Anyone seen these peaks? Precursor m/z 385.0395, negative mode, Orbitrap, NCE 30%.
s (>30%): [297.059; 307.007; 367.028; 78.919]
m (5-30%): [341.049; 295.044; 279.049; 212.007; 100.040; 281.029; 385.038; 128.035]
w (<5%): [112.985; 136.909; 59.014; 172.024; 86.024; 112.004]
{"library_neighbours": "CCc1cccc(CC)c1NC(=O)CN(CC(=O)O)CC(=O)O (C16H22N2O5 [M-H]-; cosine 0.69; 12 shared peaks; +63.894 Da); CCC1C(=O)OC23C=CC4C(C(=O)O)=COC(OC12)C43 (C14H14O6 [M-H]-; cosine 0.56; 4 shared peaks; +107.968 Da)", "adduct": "[M-H]-", "neutral_mass": "386.0477", "formula": "C15H19BrN2O5", "fragments": "367.028 C15H16BrN2O4-; 341.049 C14H18BrN2O3-; 307.007 C13H12BrN2O2-; 297.059 C13H18BrN2O-; 78.919 Br-", "neutral_losses": "H2O (water) to 367.028; CO2 (carbon dioxide) to 341.049", "diagnostic_ions": "78.919 = bromide; 59.014 = acetate or sugar cross-ring ion", "groups": "carboxylic acid; amide; tertiary amine; benzene ring; aryl bromide", "smiles": "Cc1c(Br)c(C)cc(C)c1NC(=O)CN(CC(=O)O)CC(=O)O", "name": "Mebrofenin"}
